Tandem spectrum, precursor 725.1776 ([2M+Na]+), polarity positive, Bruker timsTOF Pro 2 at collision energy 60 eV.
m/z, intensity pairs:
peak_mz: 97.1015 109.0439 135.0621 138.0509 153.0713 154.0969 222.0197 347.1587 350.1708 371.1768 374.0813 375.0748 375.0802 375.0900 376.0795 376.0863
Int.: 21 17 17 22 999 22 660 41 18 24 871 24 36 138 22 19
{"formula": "C17H18FNO4S", "smiles": "COc1ccc(C(C)NS(=O)(=O)c2ccc3c(c2)CCO3)cc1F", "name": "N-[1-(3-fluoro-4-methoxyphenyl)ethyl]-2,3-dihydro-1-benzofuran-5-sulfonamide"}
